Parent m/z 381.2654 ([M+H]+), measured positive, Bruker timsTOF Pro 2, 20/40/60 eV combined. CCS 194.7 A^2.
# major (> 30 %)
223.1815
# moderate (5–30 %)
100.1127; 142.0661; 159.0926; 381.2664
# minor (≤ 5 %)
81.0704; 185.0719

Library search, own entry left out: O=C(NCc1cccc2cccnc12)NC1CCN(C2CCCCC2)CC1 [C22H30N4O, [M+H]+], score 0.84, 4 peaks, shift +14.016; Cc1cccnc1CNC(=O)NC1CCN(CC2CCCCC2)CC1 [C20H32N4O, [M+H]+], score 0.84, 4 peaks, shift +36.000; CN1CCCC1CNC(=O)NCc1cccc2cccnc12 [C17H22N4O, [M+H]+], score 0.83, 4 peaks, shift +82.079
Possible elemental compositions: C15H34ClFN8 (+0.6 ppm), C23H32N4O (+1.3 ppm), C17H34F2N4O3 (-4.7 ppm), C16H29FN10 (+5.4 ppm), C16H37N4O4P (+7.6 ppm); 27 CHNOPSFCl formulas within 10 ppm
Which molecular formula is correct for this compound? C23H32N4O
Report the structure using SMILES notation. CC1CCN(C2CCC(NC(=O)NCc3cccc4cccnc34)CC2)CC1
Exam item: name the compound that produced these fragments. 3-[4-(4-methylpiperidin-1-yl)cyclohexyl]-1-[(quinolin-8-yl)methyl]urea
